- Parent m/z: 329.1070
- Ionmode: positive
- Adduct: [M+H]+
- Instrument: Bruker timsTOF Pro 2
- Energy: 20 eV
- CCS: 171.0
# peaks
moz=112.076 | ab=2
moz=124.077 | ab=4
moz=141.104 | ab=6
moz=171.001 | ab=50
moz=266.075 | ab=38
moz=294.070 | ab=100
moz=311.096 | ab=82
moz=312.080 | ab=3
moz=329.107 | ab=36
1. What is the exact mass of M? 328.0990
2. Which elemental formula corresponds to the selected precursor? C15H19ClFN2O3+
3. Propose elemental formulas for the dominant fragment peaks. 312.080 C15H16ClFNO3+, 311.096 C15H17ClFN2O2+, 294.070 C15H14ClFNO2+, 266.075 C14H14ClFNO+, 171.001 C8H5ClFO+, 141.104 C7H13N2O+
4. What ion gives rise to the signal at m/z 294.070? C15H14ClFNO2+
5. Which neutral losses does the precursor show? H3N (ammonia) to 312.080, H2O (water) to 311.096
6. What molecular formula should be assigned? C15H18ClFN2O3
7. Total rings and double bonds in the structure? 7
8. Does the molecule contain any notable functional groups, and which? amide, alcohol, benzene ring, piperidine, aryl fluoride, aryl chloride
9. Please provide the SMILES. Cc1ccc(C(=O)N2CCCC(O)(CC(N)=O)C2)c(F)c1Cl
